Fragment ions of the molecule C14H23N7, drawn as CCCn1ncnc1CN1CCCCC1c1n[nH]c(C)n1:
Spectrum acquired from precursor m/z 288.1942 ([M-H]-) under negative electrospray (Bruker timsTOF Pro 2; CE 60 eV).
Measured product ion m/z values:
108.056 100 C5H6N3-
83.061 43
95.048 30 C4H5N3-
121.064 19 C6H7N3-
81.046 11 C4H5N2-
82.040 7 C3H4N3-
96.056 6 C4H6N3-
134.073 6 C7H8N3-
148.089 4
94.042 4 C4H4N3-
150.104 4 C8H12N3-
165.112 3 C8H13N4-
107.035 2 C4H3N4-
CCS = 181.4
